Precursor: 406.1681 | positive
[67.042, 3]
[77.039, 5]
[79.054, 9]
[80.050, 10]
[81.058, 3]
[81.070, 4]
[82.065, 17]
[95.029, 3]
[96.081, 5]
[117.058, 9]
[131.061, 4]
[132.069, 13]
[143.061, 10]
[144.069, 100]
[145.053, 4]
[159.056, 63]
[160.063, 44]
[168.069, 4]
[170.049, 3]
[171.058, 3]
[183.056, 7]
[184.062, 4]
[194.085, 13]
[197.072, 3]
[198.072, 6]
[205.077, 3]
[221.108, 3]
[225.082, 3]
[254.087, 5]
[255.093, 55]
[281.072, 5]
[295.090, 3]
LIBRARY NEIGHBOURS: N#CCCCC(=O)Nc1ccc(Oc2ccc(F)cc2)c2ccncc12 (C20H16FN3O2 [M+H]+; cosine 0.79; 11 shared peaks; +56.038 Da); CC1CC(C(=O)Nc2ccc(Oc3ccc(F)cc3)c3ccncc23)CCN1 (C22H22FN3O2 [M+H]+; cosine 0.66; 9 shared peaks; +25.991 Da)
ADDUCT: [M+H]+
NEUTRAL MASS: 405.1601
FORMULA: C22H20FN5O2
FRAGMENTS: 255.093 C15H12FN2O+; 159.056 C9H7N2O+; 82.065 C5H8N+
DIAGNOSTIC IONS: 77.039 = phenyl
SMILES: O=C(CCCCc1c[nH]nn1)Nc1ccc(Oc2ccc(F)cc2)c2ccncc12
INSTRUMENT: Bruker timsTOF Pro 2
COLLISION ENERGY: 60 eV
CCS: 197.6
